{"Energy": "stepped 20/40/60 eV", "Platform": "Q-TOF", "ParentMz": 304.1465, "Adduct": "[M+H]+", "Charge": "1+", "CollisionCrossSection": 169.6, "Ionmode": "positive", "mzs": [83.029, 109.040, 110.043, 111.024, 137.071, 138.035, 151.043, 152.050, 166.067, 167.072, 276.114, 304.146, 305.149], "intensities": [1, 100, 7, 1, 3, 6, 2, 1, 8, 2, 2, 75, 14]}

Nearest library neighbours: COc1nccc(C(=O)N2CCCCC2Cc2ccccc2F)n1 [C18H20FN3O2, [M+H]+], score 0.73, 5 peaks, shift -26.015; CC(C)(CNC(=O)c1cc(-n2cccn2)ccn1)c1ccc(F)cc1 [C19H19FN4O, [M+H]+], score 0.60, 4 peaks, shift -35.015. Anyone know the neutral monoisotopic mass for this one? 303.1383. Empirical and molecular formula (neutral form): C16H18FN3O2. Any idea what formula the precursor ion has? C16H19FN3O2+. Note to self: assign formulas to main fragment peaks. 166.067 C9H9FNO+; 138.035 C7H5FNO+; 109.040 C5H5N2O+. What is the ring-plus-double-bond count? 9. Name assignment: 4-(1-ethyl-3-methyl-1H-pyrazole-5-carbonyl)-7-fluoro-2-methyl-3,4-dihydro-2H-1,4-benzoxazine. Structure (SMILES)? CCn1nc(C)cc1C(=O)N1CC(C)Oc2cc(F)ccc21.
